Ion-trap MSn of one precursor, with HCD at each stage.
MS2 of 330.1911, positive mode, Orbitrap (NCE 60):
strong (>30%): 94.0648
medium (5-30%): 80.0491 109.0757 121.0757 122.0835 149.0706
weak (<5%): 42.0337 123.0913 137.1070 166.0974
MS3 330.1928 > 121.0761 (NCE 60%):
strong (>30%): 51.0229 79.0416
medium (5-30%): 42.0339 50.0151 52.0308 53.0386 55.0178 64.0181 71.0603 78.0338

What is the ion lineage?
C17H24N5O2+ -(C10H15N3O2)-> C7H9N2+
Q: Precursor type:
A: [M+H]+
Q: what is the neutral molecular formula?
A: C17H23N5O2
Q: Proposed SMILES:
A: Cc1c(C2OCCC2NC(=O)c2ccnc(N(C)C)c2)cnn1C
